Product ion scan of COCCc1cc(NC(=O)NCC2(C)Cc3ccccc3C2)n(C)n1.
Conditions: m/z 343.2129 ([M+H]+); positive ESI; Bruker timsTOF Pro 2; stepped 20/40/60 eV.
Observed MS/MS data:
80.0496  0.09 <C5H6N+>; 81.0451  0.04 <C4H5N2+>; 82.0528  0.03 <C4H6N2+>; 83.0242  0.02; 83.0605  0.07 <C4H7N2+>; 93.0452  0.02 <C5H5N2+>; 95.0612  0.07 <C5H7N2+>; 97.0764  0.03 <C5H9N2+>; 107.0612  0.06 <C6H7N2+>; 109.0643  0.10; 124.0878  1.00 <C6H10N3+>; 145.1024  0.03 <C11H13+>; 150.0670  0.73 <C7H8N3O+>; 156.1141  0.30 <C7H14N3O+>; 182.0933  0.39 <C8H12N3O2+>; 311.1871  0.04 <C18H23N4O+>; 343.2136  0.98 <C19H27N4O2+>
CCS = 185.9
